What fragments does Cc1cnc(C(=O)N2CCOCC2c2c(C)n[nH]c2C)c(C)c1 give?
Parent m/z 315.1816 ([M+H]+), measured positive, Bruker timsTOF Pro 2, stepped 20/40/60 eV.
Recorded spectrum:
315.1819	6 [C17H23N4O2+]
177.1029	100 [C10H13N2O+]
139.0870	9 [C7H11N2O+]
133.0764	38 [C8H9N2+]
106.0654	48 [C7H8N+]
79.0548	7
77.0393	7 [C6H5+]
